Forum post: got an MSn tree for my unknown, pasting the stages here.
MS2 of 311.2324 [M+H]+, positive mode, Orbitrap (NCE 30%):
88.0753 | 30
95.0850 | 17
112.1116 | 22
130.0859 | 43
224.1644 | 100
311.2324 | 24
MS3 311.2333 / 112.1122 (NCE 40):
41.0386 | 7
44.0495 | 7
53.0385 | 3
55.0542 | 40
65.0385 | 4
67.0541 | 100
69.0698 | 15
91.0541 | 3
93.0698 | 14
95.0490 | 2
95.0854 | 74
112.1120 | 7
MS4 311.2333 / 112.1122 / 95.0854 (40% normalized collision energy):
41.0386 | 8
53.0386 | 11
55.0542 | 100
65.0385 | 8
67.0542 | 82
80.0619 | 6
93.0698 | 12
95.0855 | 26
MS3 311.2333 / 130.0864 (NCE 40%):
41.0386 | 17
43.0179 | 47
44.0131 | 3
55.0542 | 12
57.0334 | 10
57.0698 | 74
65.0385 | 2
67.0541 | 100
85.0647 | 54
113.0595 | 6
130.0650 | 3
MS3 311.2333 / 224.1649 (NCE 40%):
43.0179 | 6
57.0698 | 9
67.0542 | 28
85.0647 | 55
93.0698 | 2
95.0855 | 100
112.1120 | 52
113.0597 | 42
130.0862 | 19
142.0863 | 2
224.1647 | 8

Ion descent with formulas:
C17H31N2O3+, minus C10H17NO3 gives C7H14N+, minus H3N gives C7H11+
C17H31N2O3+, minus C11H19NO gives C6H12NO2+
C17H31N2O3+, minus C4H9NO gives C13H22NO2+
What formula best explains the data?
C17H30N2O3
2D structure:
C1(CNC(=O)C2CCCOC2)(N2CCOCC2)CCCCC1
